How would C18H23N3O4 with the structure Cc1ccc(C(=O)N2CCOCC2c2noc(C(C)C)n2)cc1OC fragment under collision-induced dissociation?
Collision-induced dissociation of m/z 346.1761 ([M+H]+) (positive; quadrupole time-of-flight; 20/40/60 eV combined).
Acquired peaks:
**Tall (>30%)** 149.060 [C9H9O2+]
**Medium (5-30%)** 91.054 [C7H7+] / 121.065 [C8H9O+] / 77.039 [C6H5+]
**Short (<5%)** 106.041 [C5H4N3+]
